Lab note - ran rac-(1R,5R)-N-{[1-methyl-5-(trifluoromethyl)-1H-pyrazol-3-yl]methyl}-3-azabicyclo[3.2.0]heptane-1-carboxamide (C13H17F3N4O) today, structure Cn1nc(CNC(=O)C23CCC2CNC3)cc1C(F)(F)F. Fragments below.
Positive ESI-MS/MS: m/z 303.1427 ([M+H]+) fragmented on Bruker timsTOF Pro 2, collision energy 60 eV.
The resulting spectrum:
67.055 2 C5H7+
68.050 3 C4H6N+
77.039 32 C6H5+
78.034 3 C5H4N+
79.055 24
80.051 37
81.057 33
93.058 4
94.065 82 C6H8N+
96.081 81 C6H10N+
110.021 15
116.031 2 C5H4F2N+
163.048 100 C6H6F3N2+
